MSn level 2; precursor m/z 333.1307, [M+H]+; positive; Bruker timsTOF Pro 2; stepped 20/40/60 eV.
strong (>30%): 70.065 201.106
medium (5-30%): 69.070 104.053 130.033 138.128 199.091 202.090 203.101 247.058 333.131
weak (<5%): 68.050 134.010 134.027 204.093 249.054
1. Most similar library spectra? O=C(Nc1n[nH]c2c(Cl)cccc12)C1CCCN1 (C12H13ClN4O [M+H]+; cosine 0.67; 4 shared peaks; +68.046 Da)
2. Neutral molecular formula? C14H24N2O3S2
3. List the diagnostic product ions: 70.065 = pyrrolinium (proline/pyrrolidine immonium)
4. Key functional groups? amide; sulfonamide; thioether; pyrrolidine
5. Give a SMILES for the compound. O=C(C1CCCN1S(=O)(=O)C1CCCC1)N1CCSCC1
6. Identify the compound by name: 4-[1-(cyclopentanesulfonyl)pyrrolidine-2-carbonyl]thiomorpholine
